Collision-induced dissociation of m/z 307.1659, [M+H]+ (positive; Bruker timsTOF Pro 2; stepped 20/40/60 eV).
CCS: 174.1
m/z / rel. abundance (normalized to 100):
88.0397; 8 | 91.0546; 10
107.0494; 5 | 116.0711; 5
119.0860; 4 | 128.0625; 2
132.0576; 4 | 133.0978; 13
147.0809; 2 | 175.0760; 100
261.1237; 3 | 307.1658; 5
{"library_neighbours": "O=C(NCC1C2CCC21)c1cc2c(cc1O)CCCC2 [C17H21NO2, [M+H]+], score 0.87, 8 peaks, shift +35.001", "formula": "C16H22N2O4", "smiles": "CCOC(=O)NCCNC(=O)c1cc2c(cc1O)CCCC2"}
